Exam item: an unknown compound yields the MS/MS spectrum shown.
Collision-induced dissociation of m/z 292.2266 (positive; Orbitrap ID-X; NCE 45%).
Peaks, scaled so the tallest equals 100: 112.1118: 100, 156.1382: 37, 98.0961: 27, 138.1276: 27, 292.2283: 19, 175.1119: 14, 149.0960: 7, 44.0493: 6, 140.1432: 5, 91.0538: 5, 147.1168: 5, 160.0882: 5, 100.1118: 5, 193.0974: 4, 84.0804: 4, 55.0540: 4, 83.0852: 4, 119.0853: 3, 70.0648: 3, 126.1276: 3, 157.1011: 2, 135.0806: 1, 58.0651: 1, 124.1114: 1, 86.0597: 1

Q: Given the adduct [M+H]+, what is the neutral mass? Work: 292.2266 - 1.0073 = 291.2193 Da.
The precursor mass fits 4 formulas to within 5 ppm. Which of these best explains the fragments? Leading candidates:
C18H29NO2 -1.7 ppm, 97%
C11H26FN7O +3.6 ppm, 85%
C11H29N7S -4.1 ppm, 69%
The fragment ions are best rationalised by C18H29NO2 (delta -1.7 ppm, RDBE 5).
Assign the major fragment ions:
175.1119 C12H15O+, loss of C6H15NO
156.1382 C9H18NO+, loss of C9H12O
138.1276 C9H16N+, loss of C9H14O2
112.1118 C7H14N+, loss of C11H16O2
98.0961 C6H12N+, loss of C12H18O2
Fragment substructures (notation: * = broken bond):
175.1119 *CC(*)COc1cc(C)cc(C)c1C
156.1382 *CC(O)CN1CCCCC1C
138.1276 *CC(*)CN1CCCCC1C
112.1118 *CN1CCCCC1C
These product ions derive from Cc1cc(C)c(C)c(OCC(O)CN2CCCCC2C)c1, molecular formula C18H29NO2.
